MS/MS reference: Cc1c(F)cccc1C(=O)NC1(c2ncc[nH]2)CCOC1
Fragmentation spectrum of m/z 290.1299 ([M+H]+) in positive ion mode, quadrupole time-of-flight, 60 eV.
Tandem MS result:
**High (above 30% of base peak)** 109.045 [C7H6F+]
**Mid (5-30%)** 81.046; 83.030; 93.046; 107.061; 108.069 [C6H8N2+]; 109.077; 137.041 [C8H6FO+]
**Low (below 5%)** 78.035; 89.039; 95.061; 119.061; 137.072
CCS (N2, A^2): 166.0
